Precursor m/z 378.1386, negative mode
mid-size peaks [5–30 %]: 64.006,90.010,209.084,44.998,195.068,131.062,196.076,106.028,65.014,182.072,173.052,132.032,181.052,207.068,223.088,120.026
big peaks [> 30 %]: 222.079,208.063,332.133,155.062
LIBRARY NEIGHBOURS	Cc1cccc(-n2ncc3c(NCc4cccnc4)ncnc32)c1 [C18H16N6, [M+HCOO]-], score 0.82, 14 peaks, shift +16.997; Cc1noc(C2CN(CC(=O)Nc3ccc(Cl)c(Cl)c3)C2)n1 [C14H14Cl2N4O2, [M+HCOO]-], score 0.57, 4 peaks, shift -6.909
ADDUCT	[M+HCOO]-
NEUTRAL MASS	333.1390
CANDIDATE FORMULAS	C12H22F3NO6 (+1.4 ppm), C9H24ClN5O6 (-3.3 ppm), C19H16FN5 (+4.3 ppm), C12H24N5O2PS (+4.7 ppm); 23 CHNOPSFCl formulas within 5 ppm
FORMULA	C19H16FN5
FRAGMENTS	332.133 C19H15FN5-, 222.079 C12H8N5-, 208.063 C11H6N5-
NEUTRAL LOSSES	CH2O2 (formic acid from the adduct) to 332.133
SMILES	Cc1ccccc1-n1ncc2c(NCc3ccc(F)cc3)ncnc21
INSTRUMENT	Orbitrap ID-X
COLLISION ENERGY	NCE 60
